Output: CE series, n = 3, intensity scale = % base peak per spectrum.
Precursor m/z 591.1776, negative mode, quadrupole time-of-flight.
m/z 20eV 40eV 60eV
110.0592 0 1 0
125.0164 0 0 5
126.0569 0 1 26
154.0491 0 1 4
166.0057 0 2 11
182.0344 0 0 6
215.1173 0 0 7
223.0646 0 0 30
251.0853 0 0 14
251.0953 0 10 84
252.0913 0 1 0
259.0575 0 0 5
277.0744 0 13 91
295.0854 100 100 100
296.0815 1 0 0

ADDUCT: [2M-H]-
FORMULA: C14H17ClN2O3
SMILES: c1(Cl)cccc(CNC(=O)CN2CCCC2C(=O)O)c1
